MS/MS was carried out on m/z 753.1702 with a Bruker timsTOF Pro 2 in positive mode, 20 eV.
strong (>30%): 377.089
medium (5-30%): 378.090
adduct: [2M+H]+
neutral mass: 376.0817
formula: C14H15F3N4O3S
smiles: O=C1C(NS(=O)(=O)c2c[nH]c3ncccc23)CCCN1CC(F)(F)F
